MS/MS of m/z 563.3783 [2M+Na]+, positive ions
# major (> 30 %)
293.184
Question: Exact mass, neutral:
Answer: 270.1943
Question: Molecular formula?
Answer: C14H26N2O3
Question: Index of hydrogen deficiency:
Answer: 3
Question: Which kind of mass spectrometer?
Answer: Bruker timsTOF Pro 2
Question: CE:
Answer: 20 eV
Question: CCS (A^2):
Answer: 238.1
